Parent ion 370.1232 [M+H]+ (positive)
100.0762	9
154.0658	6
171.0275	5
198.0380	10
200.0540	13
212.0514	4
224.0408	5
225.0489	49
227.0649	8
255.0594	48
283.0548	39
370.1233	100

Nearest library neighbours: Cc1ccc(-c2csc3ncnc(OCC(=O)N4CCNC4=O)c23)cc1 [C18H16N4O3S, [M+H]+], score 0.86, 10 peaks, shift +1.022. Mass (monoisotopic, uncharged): 369.1147. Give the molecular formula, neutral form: C19H19N3O3S. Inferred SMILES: C1CN(C(=O)COc2ncnc3scc(-c4ccc(C)cc4)c23)CCO1. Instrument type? Bruker timsTOF Pro 2. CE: stepped 20/40/60 eV. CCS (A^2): 269.9.
